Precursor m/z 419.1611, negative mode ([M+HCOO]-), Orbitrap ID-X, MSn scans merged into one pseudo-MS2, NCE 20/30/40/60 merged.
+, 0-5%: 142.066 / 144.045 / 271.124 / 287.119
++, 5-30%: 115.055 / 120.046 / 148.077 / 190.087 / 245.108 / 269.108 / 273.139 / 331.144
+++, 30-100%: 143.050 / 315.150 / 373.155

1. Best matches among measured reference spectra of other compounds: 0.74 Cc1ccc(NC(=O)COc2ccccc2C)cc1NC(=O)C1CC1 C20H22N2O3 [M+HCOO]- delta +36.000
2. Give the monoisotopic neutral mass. 374.1630
3. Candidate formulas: C23H22N2O3 (-0.4 ppm), C14H32FN2O2PS2 (+0.6 ppm), C14H31ClN2O5S (-3.5 ppm), C12H25ClF2N6O3 (-4.2 ppm); 45 CHNOPSFCl formulas within 5 ppm
4. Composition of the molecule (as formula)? C23H22N2O3
5. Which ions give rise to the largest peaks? 373.155 C23H21N2O3-, 331.144 C21H19N2O2-, 315.150 C21H19N2O-, 273.139 C19H17N2-, 190.087 C11H12NO2-, 148.077 C9H10NO-, 143.050 C10H7O-, 115.055 C9H7-
6. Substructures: amide, benzene ring
7. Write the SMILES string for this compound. CC(=O)N1CCCc2ccc(NC(=O)COc3ccc4ccccc4c3)cc21
